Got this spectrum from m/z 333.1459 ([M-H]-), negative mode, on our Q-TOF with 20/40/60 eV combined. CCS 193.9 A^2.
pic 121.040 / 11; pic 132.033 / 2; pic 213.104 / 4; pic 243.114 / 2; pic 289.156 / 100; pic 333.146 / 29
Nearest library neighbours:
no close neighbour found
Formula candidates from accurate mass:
C16H28FO2PS (0.0 ppm), C17H22N2O5 (+0.9 ppm), C10H19F5N6O (-2.6 ppm), C10H25ClF2N6S (+4.1 ppm), C18H23FN2OS (+5.0 ppm); 50 CHNOPSFCl formulas within 10 ppm
What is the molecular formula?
C17H22N2O5
What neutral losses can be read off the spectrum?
CO2 (carbon dioxide) to 289.156
What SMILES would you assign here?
O(CC)C1CC(NC(=O)c2ccc(C(=O)O)cn2)C12CCOCC2
